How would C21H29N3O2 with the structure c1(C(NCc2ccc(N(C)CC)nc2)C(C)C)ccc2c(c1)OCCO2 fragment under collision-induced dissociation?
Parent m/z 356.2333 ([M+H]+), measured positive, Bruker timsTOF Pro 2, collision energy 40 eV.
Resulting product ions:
108.0811	2
109.0764	2
121.0765	8
122.0971	3
123.0921	14
134.0960	3
137.1078	4
149.0599	3
149.1068	3
150.1150	4
151.1235	100
189.0917	3
206.1182	27
